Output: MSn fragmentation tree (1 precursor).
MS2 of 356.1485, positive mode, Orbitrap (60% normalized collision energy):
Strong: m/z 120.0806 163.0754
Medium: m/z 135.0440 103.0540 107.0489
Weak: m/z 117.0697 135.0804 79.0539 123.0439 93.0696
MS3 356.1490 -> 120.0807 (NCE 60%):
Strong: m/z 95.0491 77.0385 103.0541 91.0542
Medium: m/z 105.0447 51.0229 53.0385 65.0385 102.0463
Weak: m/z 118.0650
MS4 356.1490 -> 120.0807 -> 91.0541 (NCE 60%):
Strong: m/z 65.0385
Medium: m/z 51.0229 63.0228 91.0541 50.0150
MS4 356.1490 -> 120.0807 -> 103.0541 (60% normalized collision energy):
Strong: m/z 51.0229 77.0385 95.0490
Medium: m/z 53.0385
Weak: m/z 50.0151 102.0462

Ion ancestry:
C20H22NO5+ -(C12H12O5)-> C8H10N+ -(CH3N)-> C7H7+
C20H22NO5+ -(C12H12O5)-> C8H10N+ -(H3N)-> C8H7+
What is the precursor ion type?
[M+H]+
Chemical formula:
C20H21NO5
Can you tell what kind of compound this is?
Organic acids and derivatives / Carboxylic acids and derivatives
Which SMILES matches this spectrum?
O=C(Cc1ccc2c(c1)OCCCO2)NC(Cc1ccccc1)C(=O)O
